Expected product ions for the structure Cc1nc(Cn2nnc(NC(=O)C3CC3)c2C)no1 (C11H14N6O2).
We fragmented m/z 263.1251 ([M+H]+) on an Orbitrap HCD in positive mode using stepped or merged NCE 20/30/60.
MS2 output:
**intense [> 30 %]** 69.033 [C4H5O+] 263.125 [C11H15N6O2+] 83.060 167.093 [C7H11N4O+]
**moderate [5–30 %]** 41.038 [C3H5+] 125.082 [C5H9N4+] 168.077 108.055
